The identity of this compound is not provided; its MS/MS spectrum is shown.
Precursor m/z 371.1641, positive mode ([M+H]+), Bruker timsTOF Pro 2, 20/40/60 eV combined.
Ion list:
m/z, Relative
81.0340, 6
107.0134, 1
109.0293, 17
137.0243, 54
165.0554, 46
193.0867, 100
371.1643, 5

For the [M+H]+ case the neutral comes to 371.1641 - 1.0073 = 370.1568 Da.
Taking C17H26N2O5S from the 85 candidates at 10 ppm (+1.6 ppm error, RDBE 6).
Fragment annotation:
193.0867 C11H13O3+, loss of C6H14N2O2S
165.0554 C9H9O3+, loss of C8H18N2O2S
81.0340 C5H5O+, loss of C12H22N2O4S
Output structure CCOc1ccc(OCC)c(C(=O)N2CCC(NS(C)(=O)=O)CC2)c1, formula C17H26N2O5S.
